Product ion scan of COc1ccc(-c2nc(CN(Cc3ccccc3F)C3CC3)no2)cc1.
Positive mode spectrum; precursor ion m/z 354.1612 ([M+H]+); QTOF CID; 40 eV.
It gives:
TALL (over 30%): 109.0450
MEDIUM (5 to 30%): 178.1029, 135.0443
